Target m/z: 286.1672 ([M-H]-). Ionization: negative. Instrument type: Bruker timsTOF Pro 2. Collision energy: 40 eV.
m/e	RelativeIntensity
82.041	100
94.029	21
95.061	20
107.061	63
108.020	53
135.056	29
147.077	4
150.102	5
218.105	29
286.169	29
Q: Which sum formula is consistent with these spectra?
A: C15H21N5O
Q: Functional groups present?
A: amide, pyrazole
Q: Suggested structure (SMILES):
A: Cc1cc(C)n(CC(=O)Nc2ccnn2C2CCCC2)n1
